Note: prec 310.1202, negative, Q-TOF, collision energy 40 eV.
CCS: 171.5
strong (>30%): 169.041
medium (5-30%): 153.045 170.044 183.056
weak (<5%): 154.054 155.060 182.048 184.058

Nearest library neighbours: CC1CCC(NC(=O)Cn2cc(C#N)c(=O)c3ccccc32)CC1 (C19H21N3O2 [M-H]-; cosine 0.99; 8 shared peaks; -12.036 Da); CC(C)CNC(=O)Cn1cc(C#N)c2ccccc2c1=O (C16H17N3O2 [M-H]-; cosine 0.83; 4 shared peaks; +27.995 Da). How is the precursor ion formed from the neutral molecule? [M-H]-. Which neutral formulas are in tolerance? C10H23ClN5O2P (-1.0 ppm), C17H17N3O3 (+1.6 ppm), C11H23Cl2N5O (-1.6 ppm), C15H22NO4P (-3.8 ppm); 36 CHNOPSFCl formulas within 10 ppm. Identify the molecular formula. C17H17N3O3. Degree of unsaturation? 11. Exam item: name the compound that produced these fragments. 2-(3-cyano-4-oxo-1,4-dihydroquinolin-1-yl)-N-[(oxolan-2-yl)methyl]acetamide. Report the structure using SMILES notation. N#Cc1cn(CC(=O)NCC2CCCO2)c2ccccc2c1=O.
